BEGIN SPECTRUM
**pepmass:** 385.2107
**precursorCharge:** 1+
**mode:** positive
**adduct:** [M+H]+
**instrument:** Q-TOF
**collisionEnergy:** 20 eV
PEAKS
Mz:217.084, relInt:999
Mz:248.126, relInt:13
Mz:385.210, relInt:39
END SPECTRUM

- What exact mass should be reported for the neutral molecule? 384.2025
- Candidate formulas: C12H30Cl2N10 (+0.6 ppm), C20H27F3N2O2 (+2.5 ppm), C19H29FN2O5 (-6.8 ppm), C18H26F6N2 (+8.9 ppm); 66 CHNOPSFCl formulas within 10 ppm
- Formula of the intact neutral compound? C20H27F3N2O2
- Top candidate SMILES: Cc1cc(CN(C)C(=O)C2(N)CC3(CCC3)C2)cc(C)c1OCC(F)(F)F
